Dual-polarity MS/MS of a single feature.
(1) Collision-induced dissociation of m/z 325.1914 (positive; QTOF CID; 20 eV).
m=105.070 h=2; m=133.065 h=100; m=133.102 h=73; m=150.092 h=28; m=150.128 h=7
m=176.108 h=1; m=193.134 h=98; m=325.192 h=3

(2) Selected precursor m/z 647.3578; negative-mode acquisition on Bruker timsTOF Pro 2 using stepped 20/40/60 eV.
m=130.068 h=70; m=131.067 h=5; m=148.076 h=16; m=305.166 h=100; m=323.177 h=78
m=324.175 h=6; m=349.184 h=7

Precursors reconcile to 324.1841 from 325.1914 as [M+H]+; 324.1825 from 647.3578 as [2M-H]-.
formula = C20H24N2O2
fragments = from the [2M-H]- precursor, 323.177 C20H23N2O2-, 305.166 C20H21N2O-, 148.076 C9H10NO-, 130.068 C9H8N-
smiles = Cc1ccc(CCNC(=O)NC2c3ccccc3CC2O)c(C)c1
